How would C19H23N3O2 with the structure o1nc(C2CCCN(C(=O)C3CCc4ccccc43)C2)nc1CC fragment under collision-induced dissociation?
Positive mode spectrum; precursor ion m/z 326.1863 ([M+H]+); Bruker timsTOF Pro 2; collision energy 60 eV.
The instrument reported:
'84.0809','2';
'91.0544','23';
'97.0763','2';
'109.0763','7';
'115.0545','48';
'117.0701','100';
'126.1028','21';
'153.1022','2'
